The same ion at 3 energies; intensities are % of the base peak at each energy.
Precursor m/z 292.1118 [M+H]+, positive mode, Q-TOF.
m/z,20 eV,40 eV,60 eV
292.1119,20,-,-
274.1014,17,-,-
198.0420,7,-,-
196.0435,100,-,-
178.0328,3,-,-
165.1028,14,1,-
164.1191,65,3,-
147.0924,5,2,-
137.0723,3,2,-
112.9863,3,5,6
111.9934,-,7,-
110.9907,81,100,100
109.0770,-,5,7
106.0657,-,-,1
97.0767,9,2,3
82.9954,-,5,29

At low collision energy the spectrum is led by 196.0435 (C9H10NO2S+); at high energy, 110.9907 (C5H3OS+) takes over.
Predicted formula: C14H17N3O2S
Structure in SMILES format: Cc1c(C2OCCC2NC(=O)c2ccsc2)cnn1C
Identify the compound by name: N-[(2R,3S)-2-(1,5-dimethyl-1H-pyrazol-4-yl)oxolan-3-yl]thiophene-3-carboxamide
